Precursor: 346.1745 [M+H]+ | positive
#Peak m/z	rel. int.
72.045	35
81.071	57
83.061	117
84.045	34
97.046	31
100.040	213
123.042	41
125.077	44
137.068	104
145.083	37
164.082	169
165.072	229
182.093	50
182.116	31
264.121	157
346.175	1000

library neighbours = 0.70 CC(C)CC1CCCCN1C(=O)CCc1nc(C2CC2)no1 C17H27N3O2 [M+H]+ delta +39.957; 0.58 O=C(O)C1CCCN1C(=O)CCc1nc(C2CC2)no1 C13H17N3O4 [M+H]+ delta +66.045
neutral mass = 345.1664
candidate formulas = C16H22F3N3O2 (+2.4 ppm), C14H19N9O2 (+3.0 ppm), C12H29FN3O3PS (+6.1 ppm), C13H26F3N3O2S (-7.4 ppm); 46 CHNOPSFCl formulas within 10 ppm
formula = C16H22F3N3O2
fragments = 182.093 C8H12N3O2+; 164.082 C8H10N3O+; 125.077 C8H10F+; 83.061 C4H7N2+; 81.071 C6H9+
smiles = O=C(CCc1nc(C2CC2)no1)NC1CCCCC1CC(F)(F)F
instrument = Bruker timsTOF Pro 2
collision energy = 20/40/60 eV combined
ccs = 180.2
